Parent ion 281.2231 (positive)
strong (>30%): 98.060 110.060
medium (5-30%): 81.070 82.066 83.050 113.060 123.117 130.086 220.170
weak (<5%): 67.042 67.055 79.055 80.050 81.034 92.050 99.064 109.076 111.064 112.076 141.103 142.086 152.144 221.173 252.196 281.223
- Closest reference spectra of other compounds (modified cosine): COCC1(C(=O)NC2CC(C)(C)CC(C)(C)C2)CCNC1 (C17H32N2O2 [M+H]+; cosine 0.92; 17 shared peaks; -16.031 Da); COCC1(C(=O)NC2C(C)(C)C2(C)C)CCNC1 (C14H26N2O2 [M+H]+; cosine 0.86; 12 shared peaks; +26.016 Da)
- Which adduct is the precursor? [M+H]+
- Proposed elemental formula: C16H28N2O2
- What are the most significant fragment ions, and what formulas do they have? 220.170 C14H22NO+, 123.117 C9H15+, 113.060 C6H9O2+, 110.060 C6H8NO+, 98.060 C5H8NO+, 83.050 C5H7O+, 82.066 C5H8N+, 81.070 C6H9+
- Index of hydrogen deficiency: 4
- Structural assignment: COCC1(C(=O)NC2CCC3CCCC3C2)CCNC1
- Which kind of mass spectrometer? Bruker timsTOF Pro 2
- Energy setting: 40 eV
- CCS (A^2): 176.1
